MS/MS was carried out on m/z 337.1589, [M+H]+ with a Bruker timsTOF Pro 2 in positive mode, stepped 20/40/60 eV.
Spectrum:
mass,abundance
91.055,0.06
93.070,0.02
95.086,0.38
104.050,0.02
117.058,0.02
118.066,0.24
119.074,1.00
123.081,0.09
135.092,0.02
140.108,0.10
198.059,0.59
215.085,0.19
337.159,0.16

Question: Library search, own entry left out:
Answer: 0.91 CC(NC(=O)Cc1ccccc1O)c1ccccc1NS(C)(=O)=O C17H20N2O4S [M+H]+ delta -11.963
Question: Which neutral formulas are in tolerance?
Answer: C10H24N8OS2 (+0.5 ppm), C14H22F6O2 (-2.3 ppm), C17H24N2O3S (+2.6 ppm); 50 CHNOPSFCl formulas within 10 ppm
Question: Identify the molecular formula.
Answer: C17H24N2O3S
Question: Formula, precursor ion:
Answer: C17H25N2O3S+
Question: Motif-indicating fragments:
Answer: 91.055 = benzyl/tropylium
Question: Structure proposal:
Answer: CC(NC(=O)C1CC2CCC1C2)c1ccccc1NS(C)(=O)=O
